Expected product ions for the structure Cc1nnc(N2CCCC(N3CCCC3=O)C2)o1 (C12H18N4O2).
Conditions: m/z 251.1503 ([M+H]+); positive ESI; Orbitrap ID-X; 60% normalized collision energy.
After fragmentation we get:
67.0539=49 C5H7+ / 70.0647=28 C4H8N+ / 83.0236=100 C3H3N2O+ / 84.0552=31 C3H6N3+ /
84.0803=53 C5H10N+ / 86.0596=26 C4H8NO+ / 98.0596=43 C5H8NO+ / 112.0501=31 C4H6N3O+
